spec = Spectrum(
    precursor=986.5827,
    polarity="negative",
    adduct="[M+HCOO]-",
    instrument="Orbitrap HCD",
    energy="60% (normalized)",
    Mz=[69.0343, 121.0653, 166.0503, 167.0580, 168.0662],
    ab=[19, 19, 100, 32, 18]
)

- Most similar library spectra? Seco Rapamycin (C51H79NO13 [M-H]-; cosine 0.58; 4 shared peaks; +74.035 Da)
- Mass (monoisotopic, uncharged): 941.5864
- Give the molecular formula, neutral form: C53H83NO13
- Can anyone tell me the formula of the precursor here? C54H84NO15-
- What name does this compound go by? Seco Rapamycin ethyl ester
- Give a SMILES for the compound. CC(=CC=CC=CC(C)CC(C)C(=O)C(OC)C(O)C(C)=CC(C)C(=O)C=CC(C)CC1CCC(O)C(OC)C1)C(CC1CCC(C)C(O)(C(=O)C(=O)N2CCCCC2C(=O)OCC)O1)OC
